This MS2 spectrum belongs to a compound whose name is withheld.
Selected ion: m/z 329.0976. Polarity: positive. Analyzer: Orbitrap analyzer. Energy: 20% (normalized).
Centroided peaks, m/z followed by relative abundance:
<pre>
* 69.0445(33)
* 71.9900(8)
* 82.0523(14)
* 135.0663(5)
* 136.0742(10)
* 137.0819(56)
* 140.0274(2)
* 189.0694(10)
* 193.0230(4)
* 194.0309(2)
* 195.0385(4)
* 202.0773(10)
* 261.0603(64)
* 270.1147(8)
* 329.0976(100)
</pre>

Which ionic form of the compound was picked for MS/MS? [M+H]+
Candidate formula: C15H13FN6S
Suggested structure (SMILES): Fc1ccc(-c2cn3nc(NCCn4ccnc4)sc3n2)cc1
